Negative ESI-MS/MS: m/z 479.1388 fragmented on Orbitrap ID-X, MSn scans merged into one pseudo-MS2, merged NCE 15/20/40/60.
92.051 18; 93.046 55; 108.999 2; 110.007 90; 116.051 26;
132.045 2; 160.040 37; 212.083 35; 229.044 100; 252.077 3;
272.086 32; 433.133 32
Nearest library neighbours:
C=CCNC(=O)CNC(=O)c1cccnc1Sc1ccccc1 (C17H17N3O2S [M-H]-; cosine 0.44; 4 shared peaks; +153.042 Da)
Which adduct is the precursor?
[M+HCOO]-
Formula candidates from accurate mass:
C16H16F6N8 (+0.9 ppm), C23H22N4O3S (-1.5 ppm), C17H24ClF5N2O3 (+2.4 ppm), C16H33ClFN2O2PS2 (+2.8 ppm), C12H24F6N4O4S (-3.8 ppm); 114 CHNOPSFCl formulas within 5 ppm
Formula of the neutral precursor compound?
C23H22N4O3S
Fragmentation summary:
272.086 C14H14N3OS-; 229.044 C12H9N2OS-; 160.040 C9H6NO2-; 110.007 C5H4NS-; 93.046 C5H5N2-
Which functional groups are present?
amide, thioether, benzene ring, pyridine
Best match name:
N-PHENYL-6-({2-[2-(PHENYLFORMAMIDO)ACETAMIDO]ETHYL}SULFANYL)PYRIDINE-3-CARBOXAMIDE
Structure, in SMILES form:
O=C(CNC(=O)c1ccccc1)NCCSc1ccc(C(=O)Nc2ccccc2)cn1
